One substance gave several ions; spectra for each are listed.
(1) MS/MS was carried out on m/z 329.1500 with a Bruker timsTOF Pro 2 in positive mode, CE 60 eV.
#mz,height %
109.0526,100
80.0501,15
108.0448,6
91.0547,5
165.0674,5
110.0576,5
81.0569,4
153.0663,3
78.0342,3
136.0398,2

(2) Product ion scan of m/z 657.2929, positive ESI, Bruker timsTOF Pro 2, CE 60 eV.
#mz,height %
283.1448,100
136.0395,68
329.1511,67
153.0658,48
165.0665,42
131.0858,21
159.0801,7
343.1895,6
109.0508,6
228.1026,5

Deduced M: 328.1427 from 329.1500 as [M+H]+; 328.1428 from 657.2929 as [2M+H]+.
- Anyone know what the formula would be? C18H20N2O4
- Peak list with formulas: from the [M+H]+ precursor, 165.0674 C8H9N2O2+, 109.0526 C6H7NO+, 108.0448 C6H6NO+, 91.0547 C7H7+, 80.0501 C5H6N+
- Assigned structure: CCC(CNC(=O)c1ccn(C)c(=O)c1)(C(=O)O)c1ccccc1
